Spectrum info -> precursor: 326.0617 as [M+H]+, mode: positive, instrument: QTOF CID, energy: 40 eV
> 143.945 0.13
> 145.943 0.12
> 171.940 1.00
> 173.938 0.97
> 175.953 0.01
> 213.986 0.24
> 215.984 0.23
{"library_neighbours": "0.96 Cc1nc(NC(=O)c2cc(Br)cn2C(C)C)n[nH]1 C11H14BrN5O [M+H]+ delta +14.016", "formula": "C12H16BrN5O", "precursor_ion": "C12H17BrN5O+", "rdbe": "7", "smiles": "CCc1n[nH]c(NC(=O)c2cc(Br)cn2C(C)C)n1"}
